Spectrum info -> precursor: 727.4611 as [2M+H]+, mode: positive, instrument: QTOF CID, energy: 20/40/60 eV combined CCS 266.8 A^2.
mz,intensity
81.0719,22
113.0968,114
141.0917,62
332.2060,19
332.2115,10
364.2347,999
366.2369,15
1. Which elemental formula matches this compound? C18H29N5O3
2. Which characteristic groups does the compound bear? amide, methoxy, tertiary amine, pyrrolidine, pyrimidine
3. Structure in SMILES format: COCCC1(C(=O)N2CCC(N(C)Cc3cc(=O)[nH]c(N)n3)C2)CCC1
